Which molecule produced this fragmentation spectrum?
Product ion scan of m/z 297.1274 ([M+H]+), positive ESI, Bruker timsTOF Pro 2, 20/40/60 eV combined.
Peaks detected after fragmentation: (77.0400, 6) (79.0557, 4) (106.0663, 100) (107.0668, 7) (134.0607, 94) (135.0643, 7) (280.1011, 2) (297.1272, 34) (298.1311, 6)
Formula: C14H20N2O3S
Smiles: CC1CCS(=O)(=O)CCN1Cc1ccc(C(N)=O)cc1
